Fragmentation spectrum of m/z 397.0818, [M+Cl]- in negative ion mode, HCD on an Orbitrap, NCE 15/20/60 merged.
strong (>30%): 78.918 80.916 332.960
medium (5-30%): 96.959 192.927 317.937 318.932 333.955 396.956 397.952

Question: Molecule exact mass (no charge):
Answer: 362.1125
Question: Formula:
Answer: C16H16F2N6S
